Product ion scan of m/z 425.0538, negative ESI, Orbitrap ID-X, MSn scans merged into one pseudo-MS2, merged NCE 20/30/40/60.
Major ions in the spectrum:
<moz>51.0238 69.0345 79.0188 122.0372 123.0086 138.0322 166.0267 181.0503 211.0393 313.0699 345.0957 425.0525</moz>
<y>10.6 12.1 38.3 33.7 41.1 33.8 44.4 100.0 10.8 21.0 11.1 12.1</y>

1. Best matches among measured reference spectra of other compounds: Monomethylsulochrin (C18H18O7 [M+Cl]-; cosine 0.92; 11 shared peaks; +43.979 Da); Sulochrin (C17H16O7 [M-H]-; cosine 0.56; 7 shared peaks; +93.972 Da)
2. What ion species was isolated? [M-H]-
3. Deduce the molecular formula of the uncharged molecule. C18H18O10S
4. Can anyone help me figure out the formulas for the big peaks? 345.0957 C18H17O7-; 313.0699 C17H13O6-; 181.0503 C9H9O4-; 122.0372 C7H6O2-
5. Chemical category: Benzophenones
6. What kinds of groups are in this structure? ester; ketone; phenol; methoxy; sulfate ester; benzene ring
7. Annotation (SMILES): C(=O)(c1c(O)cc(C)cc1OC)c1c(OC)cc(OS(=O)(=O)O)cc1C(=O)OC
